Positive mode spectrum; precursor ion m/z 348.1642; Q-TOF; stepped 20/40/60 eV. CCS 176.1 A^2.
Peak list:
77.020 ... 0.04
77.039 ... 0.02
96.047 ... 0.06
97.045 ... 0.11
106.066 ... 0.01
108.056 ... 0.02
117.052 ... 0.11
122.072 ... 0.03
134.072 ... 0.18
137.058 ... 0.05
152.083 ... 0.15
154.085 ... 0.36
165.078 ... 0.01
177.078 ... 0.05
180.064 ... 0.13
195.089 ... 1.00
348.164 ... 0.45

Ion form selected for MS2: [M+H]+
Identify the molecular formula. C14H20F3N5O2
Which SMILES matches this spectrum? O=C(NCc1nnc(C2CCCO2)[nH]1)N1CCCC(C(F)(F)F)C1
Compound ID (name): N-{[5-(oxolan-2-yl)-4H-1,2,4-triazol-3-yl]methyl}-3-(trifluoromethyl)piperidine-1-carboxamide
